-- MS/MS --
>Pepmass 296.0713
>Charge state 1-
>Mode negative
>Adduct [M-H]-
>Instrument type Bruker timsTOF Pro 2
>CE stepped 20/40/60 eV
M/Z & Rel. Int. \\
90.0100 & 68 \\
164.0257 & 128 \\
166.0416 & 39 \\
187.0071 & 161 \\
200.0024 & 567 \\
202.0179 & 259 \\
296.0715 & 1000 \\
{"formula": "C15H12ClN5", "groups": "aniline nitrogen, nitrile, benzene ring, pyridine, pyrazole, aryl chloride", "smiles": "Cn1cc(CNc2c(C#N)cnc3ccc(Cl)cc23)cn1"}
